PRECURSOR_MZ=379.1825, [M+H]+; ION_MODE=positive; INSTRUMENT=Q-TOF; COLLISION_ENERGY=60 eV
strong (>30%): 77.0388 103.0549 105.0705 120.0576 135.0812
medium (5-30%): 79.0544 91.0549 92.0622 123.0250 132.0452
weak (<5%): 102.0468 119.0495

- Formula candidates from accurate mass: C21H28FO3P (-2.1 ppm), C23H23FN2O2 (+2.3 ppm), C11H29F2N6O2PS (-6.9 ppm), C20H24F6 (-7.9 ppm); 80 CHNOPSFCl formulas within 10 ppm
- Which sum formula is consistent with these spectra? C23H23FN2O2
- Which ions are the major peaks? 92.0622 C7H8+, 79.0544 C6H7+, 77.0388 C6H5+
- Connectivity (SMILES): COc1cc(CNCc2cccc(NC(=O)c3ccc(F)cc3)c2)ccc1C
- Molecule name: 4-fluoro-N-[3-({[(3-methoxy-4-methylphenyl)methyl]amino}methyl)phenyl]benzamide
